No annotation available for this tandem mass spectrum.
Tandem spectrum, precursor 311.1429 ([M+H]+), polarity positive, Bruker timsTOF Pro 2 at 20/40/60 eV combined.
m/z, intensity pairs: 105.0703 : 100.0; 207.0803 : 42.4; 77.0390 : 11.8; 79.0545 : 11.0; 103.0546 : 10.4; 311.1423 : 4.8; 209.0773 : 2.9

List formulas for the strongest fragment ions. 105.0703 C8H9+, 103.0546 C8H7+, 79.0545 C6H7+, 77.0390 C6H5+
The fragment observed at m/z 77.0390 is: C6H5+
Any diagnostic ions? 77.0390 = phenyl
Anyone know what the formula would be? C15H22N2O3S
SMILES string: CC(c1ccccc1)N(C)CC(=O)NC1CCS(=O)(=O)C1
